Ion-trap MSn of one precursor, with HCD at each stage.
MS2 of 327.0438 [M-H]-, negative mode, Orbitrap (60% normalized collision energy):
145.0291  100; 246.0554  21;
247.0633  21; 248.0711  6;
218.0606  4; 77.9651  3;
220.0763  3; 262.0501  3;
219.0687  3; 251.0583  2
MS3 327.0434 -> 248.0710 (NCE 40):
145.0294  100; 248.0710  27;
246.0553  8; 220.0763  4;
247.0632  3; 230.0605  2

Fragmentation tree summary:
C16H11N2O4S- -(HNO2S)-> C16H10NO2-
Question: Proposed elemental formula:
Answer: C16H12N2O4S
Question: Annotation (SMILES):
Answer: NS(=O)(=O)c1ccc(NC2=CC(=O)c3ccccc3C2=O)cc1
